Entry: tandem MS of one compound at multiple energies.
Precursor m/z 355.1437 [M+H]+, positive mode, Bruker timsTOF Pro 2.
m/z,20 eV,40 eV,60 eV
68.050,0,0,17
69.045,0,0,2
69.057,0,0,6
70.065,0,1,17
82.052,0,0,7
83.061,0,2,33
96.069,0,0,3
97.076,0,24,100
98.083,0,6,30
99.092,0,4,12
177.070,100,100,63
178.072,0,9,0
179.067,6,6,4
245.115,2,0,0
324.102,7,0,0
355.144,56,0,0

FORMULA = C15H22N4O4S
SMILES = CNC(=O)c1cccc(NC(=O)CN2CCN(S(C)(=O)=O)CC2)c1
